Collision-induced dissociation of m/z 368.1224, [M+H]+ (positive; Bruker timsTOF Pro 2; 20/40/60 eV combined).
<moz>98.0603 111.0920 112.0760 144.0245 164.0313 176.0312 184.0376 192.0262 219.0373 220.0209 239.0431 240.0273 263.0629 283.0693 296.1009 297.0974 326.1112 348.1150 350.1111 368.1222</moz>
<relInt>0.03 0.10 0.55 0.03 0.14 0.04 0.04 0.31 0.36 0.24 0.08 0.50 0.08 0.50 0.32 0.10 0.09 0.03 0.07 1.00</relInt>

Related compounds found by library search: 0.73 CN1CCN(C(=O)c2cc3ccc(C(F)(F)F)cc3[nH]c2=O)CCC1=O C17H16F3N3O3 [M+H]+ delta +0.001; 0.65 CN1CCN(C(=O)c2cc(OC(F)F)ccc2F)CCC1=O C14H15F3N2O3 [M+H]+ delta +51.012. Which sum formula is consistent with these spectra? C17H16F3N3O3. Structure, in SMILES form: c12cccc(C(F)(F)F)c1[nH]c(=O)c(C(=O)N1CCC(=O)N(C)CC1)c2.
